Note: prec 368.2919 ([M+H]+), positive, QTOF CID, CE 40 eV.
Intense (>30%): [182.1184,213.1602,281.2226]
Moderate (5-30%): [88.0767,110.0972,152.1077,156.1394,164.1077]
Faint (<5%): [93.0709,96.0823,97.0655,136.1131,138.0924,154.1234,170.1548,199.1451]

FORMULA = C20H37N3O3
SMILES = CC(C)CC(CNC(=O)N1CCCC2(CCOCC2)C1)N1CCOCC1
